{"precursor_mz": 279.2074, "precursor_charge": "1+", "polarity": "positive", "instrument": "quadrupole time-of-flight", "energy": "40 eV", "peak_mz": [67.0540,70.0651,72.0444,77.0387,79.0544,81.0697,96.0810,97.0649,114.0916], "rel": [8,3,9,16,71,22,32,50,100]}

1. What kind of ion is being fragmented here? [M+H]+
2. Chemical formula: C16H26N2O2
3. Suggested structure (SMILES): O=C(NC1CCCC(C2CC2)C1)NC1CC2CCC1O2
4. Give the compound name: 1-(3-cyclopropylcyclohexyl)-3-{7-oxabicyclo[2.2.1]heptan-2-yl}urea
